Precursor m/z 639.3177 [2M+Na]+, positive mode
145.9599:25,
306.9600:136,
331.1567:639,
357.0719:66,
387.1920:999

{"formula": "C18H20N4O", "instrument": "Bruker timsTOF Pro 2", "collision_energy": "40 eV", "ccs": "237.0"}
